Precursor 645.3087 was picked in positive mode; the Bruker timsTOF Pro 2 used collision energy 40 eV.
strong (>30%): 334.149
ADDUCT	[2M+Na]+
NEUTRAL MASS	311.1594
FORMULA	C13H21N5O4
PRECURSOR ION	C26H42N10NaO8+
